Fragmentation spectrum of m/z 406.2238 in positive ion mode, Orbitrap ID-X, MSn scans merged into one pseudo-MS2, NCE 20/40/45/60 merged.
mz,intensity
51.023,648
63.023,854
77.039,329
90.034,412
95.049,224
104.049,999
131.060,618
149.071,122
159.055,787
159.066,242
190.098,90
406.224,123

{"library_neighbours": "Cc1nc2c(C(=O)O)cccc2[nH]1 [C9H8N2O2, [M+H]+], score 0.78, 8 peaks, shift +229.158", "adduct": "[M+H]+", "formula": "C23H27N5O2", "fragments": "159.055 C9H7N2O+, 104.049 C7H6N+, 63.023 C5H3+", "diagnostic_ions": "77.039 = phenyl", "rdbe": "13", "groups": "amide, ketone, benzene ring, piperidine, imidazole, pyrazole", "smiles": "Cc1nc2ccc(C(=O)N3CCC4(CC3)CC(=O)c3c(cnn3C(C)C)C4)cc2[nH]1"}
